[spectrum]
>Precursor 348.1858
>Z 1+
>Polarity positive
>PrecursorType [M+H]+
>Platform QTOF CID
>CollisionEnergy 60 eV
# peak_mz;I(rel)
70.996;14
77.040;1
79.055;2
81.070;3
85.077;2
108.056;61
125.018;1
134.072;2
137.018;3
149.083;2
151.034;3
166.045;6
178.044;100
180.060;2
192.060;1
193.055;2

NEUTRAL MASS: 347.1780
FRAGMENTS: 178.044 C8H8N3S+, 166.045 C7H8N3S+, 151.034 C7H7N2S+
FORMULA: C17H25N5OS
RDBE: 8
SMILES: Cn1ccc(-c2nc(CN3CCNCCC34CCOCC4)cs2)n1
NAME: 7-{[2-(1-methyl-1H-pyrazol-3-yl)-1,3-thiazol-4-yl]methyl}-3-oxa-7,10-diazaspiro[5.6]dodecane
